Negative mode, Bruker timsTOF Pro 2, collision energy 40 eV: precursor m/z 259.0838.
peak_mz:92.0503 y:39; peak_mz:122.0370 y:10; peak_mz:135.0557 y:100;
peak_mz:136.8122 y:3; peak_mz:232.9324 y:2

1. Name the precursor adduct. [M-H]-
2. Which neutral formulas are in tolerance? C12H12N4O3 (+0.5 ppm), C9H16ClF3N2O (+2.9 ppm), C6H18Cl2N6O (-3.2 ppm), C11H16O7 (+5.7 ppm), C6H14F2N4O5 (-8.3 ppm); 23 CHNOPSFCl formulas within 10 ppm
3. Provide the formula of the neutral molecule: C12H12N4O3
4. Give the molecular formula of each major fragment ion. 135.0557 C7H7N2O-; 122.0370 C5H4N3O-; 92.0503 C6H6N-
5. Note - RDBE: 9
6. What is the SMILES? Cc1cccc(C(=O)Nc2ccn(CC(=O)O)n2)n1
7. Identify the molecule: 2-[3-(6-methylpyridine-2-amido)-1H-pyrazol-1-yl]acetic acid
